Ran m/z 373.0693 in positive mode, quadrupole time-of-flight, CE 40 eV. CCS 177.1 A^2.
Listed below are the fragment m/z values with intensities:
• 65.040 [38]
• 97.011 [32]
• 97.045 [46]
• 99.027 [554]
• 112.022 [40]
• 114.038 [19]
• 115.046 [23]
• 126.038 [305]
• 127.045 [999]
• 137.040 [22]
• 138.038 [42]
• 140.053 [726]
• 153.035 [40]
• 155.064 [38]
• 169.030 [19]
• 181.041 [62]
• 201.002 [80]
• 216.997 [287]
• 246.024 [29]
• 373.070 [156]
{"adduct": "[M+H]+", "formula": "C15H17FN2O4S2", "smiles": "Cc1cc(C(=O)O)c(F)c(S(=O)(=O)NCCc2sc(C)nc2C)c1", "name": "3-{[2-(2,4-dimethyl-1,3-thiazol-5-yl)ethyl]sulfamoyl}-2-fluoro-5-methylbenzoic acid"}
